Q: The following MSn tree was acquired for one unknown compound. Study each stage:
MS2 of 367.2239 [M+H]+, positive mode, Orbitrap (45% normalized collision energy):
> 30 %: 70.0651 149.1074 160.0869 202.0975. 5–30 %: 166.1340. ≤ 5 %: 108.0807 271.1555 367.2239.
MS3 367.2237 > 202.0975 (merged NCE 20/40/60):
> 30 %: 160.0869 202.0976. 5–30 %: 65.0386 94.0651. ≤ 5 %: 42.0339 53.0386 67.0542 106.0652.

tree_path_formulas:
C20H27N6O+ -(C9H15N3)-> C11H12N3O+
Formula: C20H26N6O
Smiles: c12ccnn1c(C)c(CCC(=O)N1CCCC1c1c(C)n[nH]c1C)c(C)n2
